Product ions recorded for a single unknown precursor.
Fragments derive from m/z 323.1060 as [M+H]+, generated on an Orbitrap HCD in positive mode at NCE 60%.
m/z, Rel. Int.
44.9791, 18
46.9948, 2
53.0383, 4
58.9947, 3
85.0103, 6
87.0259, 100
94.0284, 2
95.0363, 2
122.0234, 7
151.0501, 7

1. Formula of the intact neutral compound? C15H18N2O4S
2. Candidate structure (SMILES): COC(=O)C1CN(C(=O)c2ccnc(OC3CCSC3)c2)C1
